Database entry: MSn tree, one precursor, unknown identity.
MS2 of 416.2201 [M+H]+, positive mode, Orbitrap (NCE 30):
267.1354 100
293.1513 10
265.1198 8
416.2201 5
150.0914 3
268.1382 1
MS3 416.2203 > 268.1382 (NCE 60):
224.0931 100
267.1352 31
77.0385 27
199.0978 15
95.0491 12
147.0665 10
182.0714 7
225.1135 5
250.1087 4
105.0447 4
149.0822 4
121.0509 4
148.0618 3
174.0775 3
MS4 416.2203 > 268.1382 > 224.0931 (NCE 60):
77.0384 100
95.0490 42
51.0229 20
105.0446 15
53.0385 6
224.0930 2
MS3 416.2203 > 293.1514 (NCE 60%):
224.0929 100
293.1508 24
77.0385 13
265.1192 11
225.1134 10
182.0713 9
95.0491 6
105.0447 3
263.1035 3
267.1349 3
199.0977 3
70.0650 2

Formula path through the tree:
C23H26N7O+ -(C7H9NO)-> C16H17N6+
{"formula": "C23H25N7O", "smiles": "COc1ccccc1N1CCN(c2nc(Nc3ccccc3)c3cnn(C)c3n2)CC1"}
